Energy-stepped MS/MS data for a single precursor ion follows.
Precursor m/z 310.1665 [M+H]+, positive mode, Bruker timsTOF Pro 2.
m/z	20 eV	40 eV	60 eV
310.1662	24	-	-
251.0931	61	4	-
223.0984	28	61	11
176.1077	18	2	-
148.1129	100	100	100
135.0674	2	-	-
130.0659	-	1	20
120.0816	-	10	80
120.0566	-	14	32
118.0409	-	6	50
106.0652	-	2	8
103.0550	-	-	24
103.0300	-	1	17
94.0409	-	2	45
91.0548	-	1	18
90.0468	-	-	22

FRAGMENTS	251.0931 C14H11N4O+, 223.0984 C13H11N4+, 176.1077 C11H14NO+, 148.1129 C10H14N+, 130.0659 C9H8N+, 120.0816 C8H10N+, 120.0566 C6H6N3+, 118.0409 C6H4N3+
FORMULA	C17H19N5O
SMILES	CCN(C)C(C(=O)Nc1ccnc2ccnn12)c1ccccc1
